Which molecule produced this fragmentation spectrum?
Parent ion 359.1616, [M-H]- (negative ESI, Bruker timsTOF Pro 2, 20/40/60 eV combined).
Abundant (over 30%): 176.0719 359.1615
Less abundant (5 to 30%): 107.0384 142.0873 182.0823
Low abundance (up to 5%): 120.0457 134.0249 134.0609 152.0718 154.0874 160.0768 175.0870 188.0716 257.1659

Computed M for [M-H]-: 359.1616 + 1.0073 = 360.1689
10 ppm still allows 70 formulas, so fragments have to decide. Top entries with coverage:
C12H24N8O3S -0.9 ppm, 100%
C19H24N2O5 +1.0 ppm, 100%
C13H25N6O4P +3.8 ppm, 100%
C12H21FN8O4 +5.3 ppm, 100%
Tie-break: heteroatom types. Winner C19H24N2O5 (+1.0 ppm, RDBE 9); runner-up C12H24N8O3S needs more element kinds.
Which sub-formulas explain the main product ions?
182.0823 C9H12NO3-, loss of C10H11NO2
176.0719 C10H10NO2-, loss of C9H13NO3
142.0873 C7H12NO2-, loss of C12H11NO3
107.0384 C6H5NO-, loss of C13H18NO4
In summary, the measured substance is O=C(COc1ccc(N2CCCC2=O)cc1)NC1(C(=O)O)CCCCC1, of composition C19H24N2O5.
Similar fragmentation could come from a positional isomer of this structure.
